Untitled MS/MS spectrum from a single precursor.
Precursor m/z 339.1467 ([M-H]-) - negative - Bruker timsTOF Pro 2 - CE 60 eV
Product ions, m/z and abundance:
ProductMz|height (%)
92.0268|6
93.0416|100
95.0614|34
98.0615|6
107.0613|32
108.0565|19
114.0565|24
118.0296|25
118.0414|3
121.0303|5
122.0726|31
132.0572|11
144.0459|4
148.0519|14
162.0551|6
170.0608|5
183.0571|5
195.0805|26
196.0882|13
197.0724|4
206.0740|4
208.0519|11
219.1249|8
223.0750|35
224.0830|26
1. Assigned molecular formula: C18H20N4O3
2. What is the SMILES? Cc1nccc(CNC(=O)C2CCCN2C(=O)c2ccccc2O)n1
